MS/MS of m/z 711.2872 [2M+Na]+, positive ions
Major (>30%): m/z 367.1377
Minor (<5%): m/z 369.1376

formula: C17H20N4O4
fragments: 367.1377 C17H20N4NaO4+
instrument: Bruker timsTOF Pro 2
collision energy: 60 eV
ccs: 262.5
